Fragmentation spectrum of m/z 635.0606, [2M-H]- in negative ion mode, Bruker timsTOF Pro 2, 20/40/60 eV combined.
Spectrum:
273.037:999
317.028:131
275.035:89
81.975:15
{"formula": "C11H14N2O5S2", "fragments": "273.037 C10H13N2O3S2-", "smiles": "CC12COCC1CN(S(=O)(=O)c1csnc1C(=O)O)C2"}
